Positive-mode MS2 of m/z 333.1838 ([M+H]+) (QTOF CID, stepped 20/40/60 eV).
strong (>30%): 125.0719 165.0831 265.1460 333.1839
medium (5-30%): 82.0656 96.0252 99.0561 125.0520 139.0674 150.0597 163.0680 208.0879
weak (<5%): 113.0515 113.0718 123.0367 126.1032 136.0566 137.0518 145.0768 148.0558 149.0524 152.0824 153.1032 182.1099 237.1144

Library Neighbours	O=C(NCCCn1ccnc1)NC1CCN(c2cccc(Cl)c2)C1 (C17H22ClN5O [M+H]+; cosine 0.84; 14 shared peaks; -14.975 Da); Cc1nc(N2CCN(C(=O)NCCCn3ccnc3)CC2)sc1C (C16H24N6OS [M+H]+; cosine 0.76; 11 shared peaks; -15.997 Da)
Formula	C16H21FN6O
Precursor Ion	C16H22FN6O+
Fragments	265.1460 C13H18FN4O+, 165.0831 C9H10FN2+, 139.0674 C7H8FN2+, 125.0719 C6H9N2O+, 99.0561 C4H7N2O+
Smiles	C(CCNC(=O)NC1CCN(c2ncccc2F)C1)n1ccnc1
